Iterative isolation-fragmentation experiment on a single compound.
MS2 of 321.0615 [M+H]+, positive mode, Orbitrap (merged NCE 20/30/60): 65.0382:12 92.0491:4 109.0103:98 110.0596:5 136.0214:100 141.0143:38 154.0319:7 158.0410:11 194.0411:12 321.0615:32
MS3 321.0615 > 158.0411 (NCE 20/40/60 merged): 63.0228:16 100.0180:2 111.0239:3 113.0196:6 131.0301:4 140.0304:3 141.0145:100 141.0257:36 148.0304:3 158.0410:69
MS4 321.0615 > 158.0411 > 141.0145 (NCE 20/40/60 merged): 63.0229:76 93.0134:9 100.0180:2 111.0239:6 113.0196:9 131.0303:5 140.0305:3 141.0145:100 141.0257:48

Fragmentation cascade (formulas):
C14H11F2N4OS+ -(C7H5N3S)-> C7H6F2NO+ -(H3N)-> C7H3F2O+
Suggest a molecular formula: C14H10F2N4OS
Molecular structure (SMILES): O=C(NCc1cn(-c2ccsc2)nn1)c1c(F)cccc1F
